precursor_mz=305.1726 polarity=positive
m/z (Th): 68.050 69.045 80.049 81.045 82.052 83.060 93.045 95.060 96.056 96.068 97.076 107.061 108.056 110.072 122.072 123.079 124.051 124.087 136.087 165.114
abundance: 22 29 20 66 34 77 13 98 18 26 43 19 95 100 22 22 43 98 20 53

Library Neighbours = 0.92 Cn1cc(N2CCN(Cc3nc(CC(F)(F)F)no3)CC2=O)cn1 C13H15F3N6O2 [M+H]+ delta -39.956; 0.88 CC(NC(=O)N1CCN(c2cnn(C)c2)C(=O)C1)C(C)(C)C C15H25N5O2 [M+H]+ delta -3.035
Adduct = [M+H]+
Neutral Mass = 304.1648
Formula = C14H20N6O2
Rdbe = 8
Groups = lactam; tertiary amine; piperazine; pyrazole
Smiles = CCCc1noc(CN2CCN(c3cnn(C)c3)C(=O)C2)n1
Instrument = Bruker timsTOF Pro 2
Collision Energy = 60 eV
Ccs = 178.3
